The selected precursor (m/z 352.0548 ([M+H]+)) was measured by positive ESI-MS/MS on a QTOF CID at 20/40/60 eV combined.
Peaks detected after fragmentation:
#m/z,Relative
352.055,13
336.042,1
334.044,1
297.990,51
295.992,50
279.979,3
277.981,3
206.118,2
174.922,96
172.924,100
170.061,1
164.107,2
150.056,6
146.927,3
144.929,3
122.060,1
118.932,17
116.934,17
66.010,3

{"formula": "C16H18BrNO3", "smiles": "COc1ccc(C(C)(C)C)cc1NC(=O)c1ccc(Br)o1", "name": "5-bromo-N-(5-tert-butyl-2-methoxyphenyl)furan-2-carboxamide"}
